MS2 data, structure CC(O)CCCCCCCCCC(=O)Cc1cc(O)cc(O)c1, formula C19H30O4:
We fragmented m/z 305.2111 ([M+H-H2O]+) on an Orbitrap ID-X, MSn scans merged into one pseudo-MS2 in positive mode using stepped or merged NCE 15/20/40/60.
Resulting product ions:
Big peaks [>30%]: 123.0440 287.2008 189.0912 | Mid-size peaks [5-30%]: 203.1068 305.2115 161.0597 68.9970 55.0541 67.0541 149.0598 191.1068 175.0756
